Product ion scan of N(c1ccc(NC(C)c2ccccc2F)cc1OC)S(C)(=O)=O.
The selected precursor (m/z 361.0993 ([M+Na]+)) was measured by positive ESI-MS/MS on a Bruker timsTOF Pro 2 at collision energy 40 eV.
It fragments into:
> 30 %: 123.0606 [C8H8F+], 137.0701 [C7H9N2O+] | 5–30 %: 65.0386, 92.0499 [C6H6N+], 103.0550, 103.0620, 108.0713, 109.0764 [C6H9N2+]
